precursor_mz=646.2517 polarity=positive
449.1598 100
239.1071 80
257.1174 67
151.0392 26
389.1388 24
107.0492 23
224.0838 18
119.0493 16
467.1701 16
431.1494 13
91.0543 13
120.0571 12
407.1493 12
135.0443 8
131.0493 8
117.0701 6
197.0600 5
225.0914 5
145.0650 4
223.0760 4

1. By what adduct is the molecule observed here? [M+NH4]+
2. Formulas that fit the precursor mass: C39H30F2N2O4 (+0.8 ppm), C32H36O13 (+3.6 ppm), C20H36F4N6O10S (+4.6 ppm); 438 CHNOPSFCl formulas within 5 ppm
3. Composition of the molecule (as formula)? C32H36O13
4. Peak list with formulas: 467.1701 C26H27O8+; 449.1598 C26H25O7+; 389.1388 C24H21O5+; 151.0392 C8H7O3+; 107.0492 C7H7O+
5. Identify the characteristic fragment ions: 107.0492 = hydroxybenzyl; 91.0543 = benzyl/tropylium
6. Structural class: Phenylpropanoids and polyketides / Macrolides and analogues
7. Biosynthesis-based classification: Terpenoids > Monoterpenoids
8. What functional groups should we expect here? lactone; phenol; alcohol; glycoside; benzene ring
9. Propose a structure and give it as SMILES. CC=C1C(OC2OC(CO)C(O)C(O)C2O)OC=C2C(=O)OCCc3ccc(O)c(c3)Oc3ccc(cc3)CCOC(=O)CC21
10. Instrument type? Orbitrap ID-X
11. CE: NCE 15/20/60 merged
